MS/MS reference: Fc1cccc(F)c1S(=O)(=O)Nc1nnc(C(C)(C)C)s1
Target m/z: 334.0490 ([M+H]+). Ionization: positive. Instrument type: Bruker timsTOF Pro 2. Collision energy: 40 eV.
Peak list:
mz;Rel. Int.;label
157.0674;1000;
142.0439;617;C5H8N3S+
98.0843;215;
176.9822;173;
115.0202;165;
129.0150;132;
334.0496;110;C12H14F2N3O2S2+
277.9859;90;C8H6F2N3O2S2+
113.0204;85;
82.0649;80;
159.0632;66;
101.0044;65;
101.0424;48;
83.0606;46;
141.0265;40;
124.0872;39;
144.0395;36;
Collision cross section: 169.6
